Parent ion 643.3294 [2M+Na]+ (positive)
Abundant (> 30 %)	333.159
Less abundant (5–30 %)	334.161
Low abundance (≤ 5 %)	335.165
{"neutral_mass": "310.1693", "formula": "C16H23FN2O3", "instrument": "Bruker timsTOF Pro 2", "collision_energy": "40 eV", "ccs": "245.1"}
